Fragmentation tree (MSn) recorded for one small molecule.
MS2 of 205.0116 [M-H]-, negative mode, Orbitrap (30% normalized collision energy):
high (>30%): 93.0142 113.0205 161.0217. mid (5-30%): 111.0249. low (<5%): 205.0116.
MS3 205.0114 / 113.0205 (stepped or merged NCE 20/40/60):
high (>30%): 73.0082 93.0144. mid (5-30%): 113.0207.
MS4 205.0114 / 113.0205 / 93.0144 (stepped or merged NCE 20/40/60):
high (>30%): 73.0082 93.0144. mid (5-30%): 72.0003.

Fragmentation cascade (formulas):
C8H4F3O3-, minus C2HFO3 gives C6H3F2-, minus FH gives C6H2F-
Q: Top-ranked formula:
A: C8H5F3O3
Q: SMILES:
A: O=C(O)c1cc(F)cc(OC(F)F)c1
Q: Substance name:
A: 3-(difluoromethoxy)-5-fluorobenzoic acid
